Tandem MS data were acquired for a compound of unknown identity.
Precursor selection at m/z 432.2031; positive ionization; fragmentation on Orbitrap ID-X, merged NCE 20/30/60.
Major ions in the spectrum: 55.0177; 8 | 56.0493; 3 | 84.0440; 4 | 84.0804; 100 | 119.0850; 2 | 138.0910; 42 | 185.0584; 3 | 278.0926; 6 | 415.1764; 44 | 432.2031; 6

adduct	[M+H]+
precursor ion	C24H26N5O3+
fragments	415.1764 C24H23N4O3+, 278.0926 C16H12N3O2+, 138.0910 C8H12NO+, 84.0804 C5H10N+, 55.0177 C3H3O+
formula	C24H25N5O3
groups	amide; benzene ring; piperidine; pyrazole
smiles	n1c(-c2ccc(Oc3ccccc3)cc2)c(C(N)=O)c(N)n1C1CCCN(C(=O)C=C)C1
name	Btk inhibitor 2
